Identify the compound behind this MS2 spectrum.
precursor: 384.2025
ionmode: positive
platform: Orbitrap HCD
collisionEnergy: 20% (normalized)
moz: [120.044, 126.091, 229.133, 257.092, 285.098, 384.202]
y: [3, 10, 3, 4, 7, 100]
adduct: [M+H]+
formula: C20H25N5O3
name: N-[4-(azepane-1-carbonyl)phenyl]-1-(oxolan-3-yl)-1H-1,2,3-triazole-4-carboxamide
smiles: N1(C(=O)c2ccc(NC(=O)c3cn(C4CCOC4)nn3)cc2)CCCCCC1
